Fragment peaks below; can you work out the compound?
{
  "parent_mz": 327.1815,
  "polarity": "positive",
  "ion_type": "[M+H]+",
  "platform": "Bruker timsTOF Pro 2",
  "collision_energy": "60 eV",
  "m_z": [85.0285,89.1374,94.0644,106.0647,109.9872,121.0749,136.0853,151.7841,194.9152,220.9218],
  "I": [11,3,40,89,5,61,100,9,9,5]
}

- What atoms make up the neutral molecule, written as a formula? C18H22N4O2
- Can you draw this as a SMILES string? C(NC(=O)C1NCCOc2ccccc21)c1ccc(N(C)C)nc1
